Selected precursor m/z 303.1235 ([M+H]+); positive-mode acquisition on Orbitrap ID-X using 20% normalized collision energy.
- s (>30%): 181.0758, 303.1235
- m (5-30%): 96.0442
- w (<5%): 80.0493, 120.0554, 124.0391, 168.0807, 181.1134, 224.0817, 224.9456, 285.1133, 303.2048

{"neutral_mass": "302.1168", "precursor_ion": "C18H15N4O+", "fragments": "181.0758 C12H9N2+", "formula": "C18H14N4O", "rdbe": "14", "groups": "amide, benzene ring, pyridine", "smiles": "O=C(NN=C(c1ccccc1)c1ccccn1)c1ccccn1"}
